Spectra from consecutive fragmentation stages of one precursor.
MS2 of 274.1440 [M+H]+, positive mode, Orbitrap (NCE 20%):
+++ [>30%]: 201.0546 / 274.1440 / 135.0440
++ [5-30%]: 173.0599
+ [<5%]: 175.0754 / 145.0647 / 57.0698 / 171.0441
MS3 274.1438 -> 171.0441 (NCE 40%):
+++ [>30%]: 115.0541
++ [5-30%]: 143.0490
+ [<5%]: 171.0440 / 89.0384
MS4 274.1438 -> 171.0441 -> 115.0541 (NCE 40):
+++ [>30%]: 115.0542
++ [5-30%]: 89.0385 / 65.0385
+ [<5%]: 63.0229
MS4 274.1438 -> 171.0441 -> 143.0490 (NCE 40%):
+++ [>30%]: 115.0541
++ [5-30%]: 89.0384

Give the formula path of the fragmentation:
C16H20NO3+ -(C5H13NO)-> C11H7O2+ -(C2O2)-> C9H7+
C16H20NO3+ -(C5H13NO)-> C11H7O2+ -(CO)-> C10H7O+
Question: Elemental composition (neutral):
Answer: C16H19NO3
Question: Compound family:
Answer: Organoheterocyclic compounds / Benzodioxoles
Question: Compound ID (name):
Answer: Piperlonguminine
Question: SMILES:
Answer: CC(C)CNC(=O)C=CC=Cc1ccc2c(c1)OCO2
Question: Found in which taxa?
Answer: Piper longum, Piper retrofractum, Zanthoxylum lemairei, Piper scutifolium, among others
